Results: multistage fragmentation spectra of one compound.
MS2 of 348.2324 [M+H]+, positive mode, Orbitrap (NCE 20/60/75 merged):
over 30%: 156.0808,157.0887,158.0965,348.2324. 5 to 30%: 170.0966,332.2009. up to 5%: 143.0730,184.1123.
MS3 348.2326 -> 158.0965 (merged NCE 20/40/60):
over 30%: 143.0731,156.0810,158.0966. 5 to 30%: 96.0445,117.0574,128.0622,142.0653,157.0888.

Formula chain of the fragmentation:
C24H30NO+ -(C13H18O)-> C11H12N+
Formula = C24H29NO
Smiles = CC12CCC(=O)C=C1CCC1C2CCC2(C)C(c3cccnc3)=CCC12
